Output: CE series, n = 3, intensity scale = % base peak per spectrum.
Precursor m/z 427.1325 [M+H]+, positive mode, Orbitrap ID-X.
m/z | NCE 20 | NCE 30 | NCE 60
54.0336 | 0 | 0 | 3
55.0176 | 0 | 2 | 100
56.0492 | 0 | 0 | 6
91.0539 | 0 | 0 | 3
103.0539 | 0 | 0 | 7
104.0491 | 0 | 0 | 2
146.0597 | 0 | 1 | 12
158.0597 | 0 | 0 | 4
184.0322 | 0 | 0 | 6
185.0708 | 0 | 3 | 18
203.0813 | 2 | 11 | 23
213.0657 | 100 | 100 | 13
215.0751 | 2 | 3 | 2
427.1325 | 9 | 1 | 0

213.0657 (C12H9N2O2+) is most intense at low collision energy but is overtaken by 55.0176 (C3H3O+) at high collision energy.
Suggest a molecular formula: C22H20ClFN4O2
Structure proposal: O=C(Cn1cnc(-c2ccccc2)cc1=O)N1CCN(c2ccc(F)c(Cl)c2)CC1
